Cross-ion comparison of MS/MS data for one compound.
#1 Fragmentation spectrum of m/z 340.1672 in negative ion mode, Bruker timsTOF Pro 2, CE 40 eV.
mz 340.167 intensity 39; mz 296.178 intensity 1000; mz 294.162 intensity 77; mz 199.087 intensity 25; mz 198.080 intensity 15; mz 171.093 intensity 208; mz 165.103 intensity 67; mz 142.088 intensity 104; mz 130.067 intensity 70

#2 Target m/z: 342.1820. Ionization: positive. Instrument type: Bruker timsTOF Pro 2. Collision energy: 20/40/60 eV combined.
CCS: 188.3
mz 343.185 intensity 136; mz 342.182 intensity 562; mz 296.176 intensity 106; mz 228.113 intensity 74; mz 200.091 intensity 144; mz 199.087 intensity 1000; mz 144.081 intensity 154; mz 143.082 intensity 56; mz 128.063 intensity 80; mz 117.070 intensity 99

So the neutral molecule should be 341.1745 from 340.1672 as [M-H]-; 341.1747 from 342.1820 as [M+H]+.
formula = C19H23N3O3
fragments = from the [M-H]- precursor, 296.178 C18H22N3O-, 294.162 C18H20N3O-, 171.093 C11H11N2-, 142.088 C7H12NO2-
smiles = C1CC(C)(C(=O)O)CCN1C(=O)c1cc(-c2ccc(C)cc2C)[nH]n1
name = 1-[5-(2,4-dimethylphenyl)-1H-pyrazole-3-carbonyl]-4-methylpiperidine-4-carboxylic acid
